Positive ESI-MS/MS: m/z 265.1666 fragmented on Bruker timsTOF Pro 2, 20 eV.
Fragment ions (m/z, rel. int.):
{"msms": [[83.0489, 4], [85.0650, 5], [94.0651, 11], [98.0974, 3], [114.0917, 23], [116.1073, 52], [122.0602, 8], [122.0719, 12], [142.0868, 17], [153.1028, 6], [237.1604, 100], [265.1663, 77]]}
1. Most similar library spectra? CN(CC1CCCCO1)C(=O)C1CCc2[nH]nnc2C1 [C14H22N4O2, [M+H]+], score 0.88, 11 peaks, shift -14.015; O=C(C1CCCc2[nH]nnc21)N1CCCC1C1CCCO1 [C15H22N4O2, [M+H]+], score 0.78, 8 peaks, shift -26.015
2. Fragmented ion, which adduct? [M+H]+
3. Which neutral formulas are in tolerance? C13H20N4O2 (+2.6 ppm), C13H28OS2 (+4.4 ppm), C8H21ClN8 (+5.9 ppm), C12H24O6 (+7.7 ppm); 7 CHNOPSFCl formulas within 10 ppm
4. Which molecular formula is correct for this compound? C13H20N4O2
5. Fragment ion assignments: 142.0868 C7H12NO2+; 122.0719 C6H8N3+; 116.1073 C6H14NO+; 114.0917 C6H12NO+; 94.0651 C6H8N+
6. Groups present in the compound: amide
7. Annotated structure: CN(CC1CCCO1)C(=O)C1CCc2[nH]nnc2C1
